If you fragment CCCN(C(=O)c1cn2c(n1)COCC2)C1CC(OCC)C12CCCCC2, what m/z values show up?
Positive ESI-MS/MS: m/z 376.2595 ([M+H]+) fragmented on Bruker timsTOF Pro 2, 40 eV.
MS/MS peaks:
77.0386(4)
79.0545(11)
81.0705(5)
85.0650(3)
93.0702(19)
95.0861(3)
107.0242(3)
121.1016(15)
139.1122(2)
150.0668(3)
151.0506(100)
210.1247(17)
Collision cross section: 195.1
